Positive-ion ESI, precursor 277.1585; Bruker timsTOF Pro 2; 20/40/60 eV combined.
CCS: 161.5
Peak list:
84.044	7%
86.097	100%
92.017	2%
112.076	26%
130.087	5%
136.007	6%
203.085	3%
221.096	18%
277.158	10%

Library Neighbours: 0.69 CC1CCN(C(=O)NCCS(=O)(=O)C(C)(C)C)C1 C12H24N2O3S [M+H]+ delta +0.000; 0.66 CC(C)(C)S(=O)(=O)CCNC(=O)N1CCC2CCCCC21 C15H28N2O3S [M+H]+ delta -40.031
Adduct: [M+H]+
Candidate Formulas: C12H21F5O (-0.1 ppm), C20H20O (-0.7 ppm), C12H24N2O3S (+1.7 ppm), C13H17FN6 (+4.9 ppm), C14H22F2O3 (-9.0 ppm); 14 CHNOPSFCl formulas within 10 ppm
Formula: C12H24N2O3S
Neutral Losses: C4H8 (butene) to 221.096
Smiles: CCN(C(=O)NCCS(=O)(=O)C(C)(C)C)C1CC1
